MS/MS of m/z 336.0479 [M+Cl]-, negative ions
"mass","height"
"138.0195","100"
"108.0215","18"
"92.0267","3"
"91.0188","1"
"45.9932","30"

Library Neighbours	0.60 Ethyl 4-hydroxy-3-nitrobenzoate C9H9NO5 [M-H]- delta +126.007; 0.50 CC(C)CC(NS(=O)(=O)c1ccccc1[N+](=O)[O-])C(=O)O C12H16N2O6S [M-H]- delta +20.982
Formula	C12H15NO8
Fragments	138.0195 C6H4NO3-, 45.9932 NO2-
Rdbe	6
Groups	alcohol; nitro; glycoside; benzene ring
Smiles	O=[N+]([O-])c1ccccc1OC1OC(CO)C(O)C(O)C1O
Instrument	Orbitrap ID-X, MSn scans merged into one pseudo-MS2
Collision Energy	NCE 15/20/40/60 merged
